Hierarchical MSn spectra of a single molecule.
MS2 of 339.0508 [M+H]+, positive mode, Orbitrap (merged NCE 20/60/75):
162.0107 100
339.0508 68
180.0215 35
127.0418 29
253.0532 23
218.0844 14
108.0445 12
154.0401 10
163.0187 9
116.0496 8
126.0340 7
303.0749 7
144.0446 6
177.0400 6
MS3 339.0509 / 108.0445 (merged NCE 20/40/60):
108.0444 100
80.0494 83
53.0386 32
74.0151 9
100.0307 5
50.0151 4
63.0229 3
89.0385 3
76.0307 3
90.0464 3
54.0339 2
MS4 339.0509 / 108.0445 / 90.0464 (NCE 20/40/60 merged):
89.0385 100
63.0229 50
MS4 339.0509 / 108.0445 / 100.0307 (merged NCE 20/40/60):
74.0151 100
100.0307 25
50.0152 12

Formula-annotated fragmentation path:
C16H11ClF3N2O+, minus C10H5ClF3N gives C6H6NO+
{"formula": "C16H10ClF3N2O", "class": "Aminoquinolines and derivatives", "smiles": "FC(F)(F)Oc1ccc(Nc2ccc3cccc(Cl)c3n2)cc1"}
